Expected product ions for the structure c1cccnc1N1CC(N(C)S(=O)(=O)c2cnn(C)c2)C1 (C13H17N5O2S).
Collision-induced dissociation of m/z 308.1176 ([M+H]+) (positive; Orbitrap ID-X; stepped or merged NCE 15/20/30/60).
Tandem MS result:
major (above 30% of base peak): 107.060, 308.118 | moderate (5-30%): 57.057, 96.044, 119.060, 120.068, 133.076 | minor (below 5%): 56.049, 70.065, 78.033, 105.044, 145.006, 163.110
